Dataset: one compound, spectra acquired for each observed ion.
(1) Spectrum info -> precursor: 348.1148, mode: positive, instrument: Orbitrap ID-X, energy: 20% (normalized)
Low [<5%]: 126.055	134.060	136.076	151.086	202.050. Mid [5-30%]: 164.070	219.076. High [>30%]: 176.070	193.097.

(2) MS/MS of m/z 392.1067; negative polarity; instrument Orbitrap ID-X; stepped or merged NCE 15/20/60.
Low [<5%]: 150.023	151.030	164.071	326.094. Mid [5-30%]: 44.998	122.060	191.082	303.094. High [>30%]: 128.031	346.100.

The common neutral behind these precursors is 347.1075 from 348.1148 as [M+H]+, 347.1085 from 392.1067 as [M+HCOO]-.
{"formula": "C17H15F2N3O3", "fragments": "from the [M+HCOO]- precursor, 346.100 C17H14F2N3O3-; 326.094 C17H13FN3O3-; 191.082 C10H11N2O2-; 122.060 C7H8NO-", "smiles": "Cc1noc(C)c1-c1ccc(CNC(=O)Nc2c(F)cccc2F)o1"}
